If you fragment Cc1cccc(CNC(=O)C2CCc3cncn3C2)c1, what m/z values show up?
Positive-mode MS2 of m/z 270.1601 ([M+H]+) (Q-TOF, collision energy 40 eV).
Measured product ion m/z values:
mz,intensity,formula
77.0390,5,C6H5+
79.0545,5,C6H7+
81.0449,7,C4H5N2+
94.0652,3,C6H8N+
103.0548,4,C8H7+
105.0703,100,C8H9+
109.0764,9,C6H9N2+
121.0763,9,C7H9N2+
137.0715,16,C7H9N2O+
149.0718,6,C8H9N2O+
270.1606,8,C16H20N3O+
